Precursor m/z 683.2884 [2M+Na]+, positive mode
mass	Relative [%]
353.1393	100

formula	C17H19FN4O2
instrument	Bruker timsTOF Pro 2
collision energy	40 eV
ccs	248.6
